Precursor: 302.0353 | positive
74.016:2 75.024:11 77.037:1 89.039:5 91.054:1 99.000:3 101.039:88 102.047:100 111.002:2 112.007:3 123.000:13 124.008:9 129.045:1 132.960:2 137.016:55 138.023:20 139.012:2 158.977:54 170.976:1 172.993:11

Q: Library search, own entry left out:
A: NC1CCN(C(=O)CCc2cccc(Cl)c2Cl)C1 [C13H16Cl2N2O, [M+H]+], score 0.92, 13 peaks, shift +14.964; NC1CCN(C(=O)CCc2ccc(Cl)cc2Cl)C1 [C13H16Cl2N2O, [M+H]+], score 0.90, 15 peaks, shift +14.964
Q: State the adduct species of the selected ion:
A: [M+H]+
Q: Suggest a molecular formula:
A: C13H13Cl2NO3
Q: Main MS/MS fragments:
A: 137.016 C8H6Cl+, 102.047 C8H6+, 101.039 C8H5+
Q: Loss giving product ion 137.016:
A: C5H8ClNO3
Q: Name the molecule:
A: 1-[3-(2,3-dichlorophenyl)propanamido]cyclopropane-1-carboxylic acid
Q: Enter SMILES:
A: O=C(CCc1cccc(Cl)c1Cl)NC1(C(=O)O)CC1
Q: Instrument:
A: Bruker timsTOF Pro 2
Q: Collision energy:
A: 60 eV
